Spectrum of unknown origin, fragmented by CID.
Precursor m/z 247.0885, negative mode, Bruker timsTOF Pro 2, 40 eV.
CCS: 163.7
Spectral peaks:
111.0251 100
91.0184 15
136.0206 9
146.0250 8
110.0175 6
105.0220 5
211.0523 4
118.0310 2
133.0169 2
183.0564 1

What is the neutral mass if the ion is [M-H]-? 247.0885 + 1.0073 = 248.0958 Da.
Candidates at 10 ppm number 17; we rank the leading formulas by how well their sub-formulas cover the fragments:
C6H13FN8S -4.1 ppm, 100%
C13H13FN2O2 -1.3 ppm, 97%
C8H14ClFN6 +2.1 ppm, 97%
C6H10F2N8O +4.9 ppm, 96%
Tie-break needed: C13H13FN2O2 = C6H13FN8S on fragment coverage. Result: C13H13FN2O2 (-1.3 ppm, RDBE 8).
MS2 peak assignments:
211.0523 C12H7N2O2-, loss of CH5F
146.0250 C8H4NO2-, loss of C5H8FN
136.0206 C7H3FNO-, loss of C6H9NO
111.0251 C6H4FO-, loss of C7H8N2O
110.0175 C6H3FO-, loss of C7H9N2O
105.0220 C6H3NO-, loss of C7H9FNO
91.0184 C6H3O-, loss of C7H9FN2O
Pretty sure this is Cn1ccc(CNC(=O)c2ccc(O)cc2F)c1 - formula checks out as C13H13FN2O2.
